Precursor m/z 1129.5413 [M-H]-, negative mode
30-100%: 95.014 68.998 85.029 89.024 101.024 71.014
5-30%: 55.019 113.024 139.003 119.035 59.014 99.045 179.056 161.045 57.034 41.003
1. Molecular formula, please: C55H86O24
2. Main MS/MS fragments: 101.024 C4H5O3-, 95.014 C5H3O2-, 89.024 C3H5O3-, 85.029 C4H5O2-, 68.998 C3HO2-
3. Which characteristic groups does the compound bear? carboxylic acid, ester, alcohol, glycoside
4. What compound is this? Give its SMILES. CC=C(C)C(=O)OC1C(O)C2(COC(C)=O)C(O)CC3(C)C(=CCC4C5(C)CCC(OC6OC(C(=O)O)C(OC7OC(CO)C(O)C(O)C7O)C(O)C6OC6OC(CO)C(O)C(O)C6O)C(C)(CO)C5CCC43C)C2CC1(C)C
5. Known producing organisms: Aesculus chinensis, Aesculus hippocastanum
6. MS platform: Orbitrap ID-X, MSn scans merged into one pseudo-MS2
7. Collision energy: merged NCE 20/30/40/60
